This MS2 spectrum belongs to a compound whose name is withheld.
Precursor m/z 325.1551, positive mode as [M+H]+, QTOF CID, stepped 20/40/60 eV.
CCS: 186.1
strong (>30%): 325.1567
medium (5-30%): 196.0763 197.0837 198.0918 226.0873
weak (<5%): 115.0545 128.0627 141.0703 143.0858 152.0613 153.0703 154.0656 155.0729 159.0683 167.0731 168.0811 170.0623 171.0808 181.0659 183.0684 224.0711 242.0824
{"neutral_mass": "324.1474", "precursor_ion": "C19H21N2O3+", "fragments": "226.0873 C14H12NO2+; 224.0711 C14H10NO2+; 198.0918 C13H12NO+; 197.0837 C13H11NO+; 196.0763 C13H10NO+", "formula": "C19H20N2O3", "rdbe": "11", "groups": "amide; alcohol; benzene ring; pyridine; pyrrolidine", "name": "[(2R)-1-[5-(2,3-dihydro-1-benzofuran-5-yl)pyridine-3-carbonyl]pyrrolidin-2-yl]methanol", "smiles": "O=C(c1cncc(-c2ccc3c(c2)CCO3)c1)N1CCCC1CO"}
